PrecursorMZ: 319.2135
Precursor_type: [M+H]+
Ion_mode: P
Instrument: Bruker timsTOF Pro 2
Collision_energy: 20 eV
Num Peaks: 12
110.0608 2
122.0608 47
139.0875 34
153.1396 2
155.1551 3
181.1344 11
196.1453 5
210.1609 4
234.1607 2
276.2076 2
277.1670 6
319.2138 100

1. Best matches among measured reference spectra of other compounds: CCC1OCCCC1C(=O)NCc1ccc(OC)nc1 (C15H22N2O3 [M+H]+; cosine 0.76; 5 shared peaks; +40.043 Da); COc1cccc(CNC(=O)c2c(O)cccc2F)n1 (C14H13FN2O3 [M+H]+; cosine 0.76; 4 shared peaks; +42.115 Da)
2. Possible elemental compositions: C14H27FN4O3 (-1.6 ppm), C17H26N4O2 (+2.0 ppm), C12H26F4N4O (+6.1 ppm), C15H25F3N4 (+9.7 ppm); 13 CHNOPSFCl formulas within 10 ppm
3. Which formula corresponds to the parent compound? C17H26N4O2
4. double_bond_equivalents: 7
5. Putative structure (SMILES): CC1CC(N2CCCC2)CN1C(=O)NCc1cnc(C2CC2)o1
